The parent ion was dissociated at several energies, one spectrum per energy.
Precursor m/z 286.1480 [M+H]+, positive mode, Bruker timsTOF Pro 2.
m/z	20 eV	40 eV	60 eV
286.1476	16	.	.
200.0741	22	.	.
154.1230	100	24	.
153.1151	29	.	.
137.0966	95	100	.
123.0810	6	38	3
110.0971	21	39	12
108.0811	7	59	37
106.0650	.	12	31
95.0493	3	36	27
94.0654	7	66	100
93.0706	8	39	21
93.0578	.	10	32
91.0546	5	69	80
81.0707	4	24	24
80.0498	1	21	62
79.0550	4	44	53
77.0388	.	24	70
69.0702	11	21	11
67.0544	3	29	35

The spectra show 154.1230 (C9H16NO+) as the strongest signal at low energy, with 94.0654 (C6H8N+) taking its place at high energy.
1. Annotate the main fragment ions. 200.0741 C9H14NO2S+, 154.1230 C9H16NO+, 153.1151 C9H15NO+, 137.0966 C9H13O+, 123.0810 C8H11O+, 110.0971 C7H12N+, 108.0811 C7H10N+, 106.0650 C7H8N+
2. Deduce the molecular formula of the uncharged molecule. C14H23NO3S
3. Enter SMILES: O=S(=O)(CC1CCC1)N1CC2(CCCO2)C1C1CC1
